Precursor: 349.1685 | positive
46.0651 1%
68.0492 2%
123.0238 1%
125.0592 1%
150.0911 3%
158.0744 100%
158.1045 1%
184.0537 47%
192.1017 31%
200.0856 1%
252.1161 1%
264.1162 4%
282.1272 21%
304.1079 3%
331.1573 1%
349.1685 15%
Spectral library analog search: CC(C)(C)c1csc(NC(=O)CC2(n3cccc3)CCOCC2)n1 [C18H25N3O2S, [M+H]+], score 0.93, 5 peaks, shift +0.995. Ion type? [M+H]+. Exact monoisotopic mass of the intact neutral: 348.1620. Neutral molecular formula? C17H24N4O2S. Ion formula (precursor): C17H25N4O2S+. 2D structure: CC(C)Cc1nnc(NC(=O)CC2(n3cccc3)CCOCC2)s1. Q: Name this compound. EiM08-38804. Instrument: Orbitrap ID-X. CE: 20% (normalized).
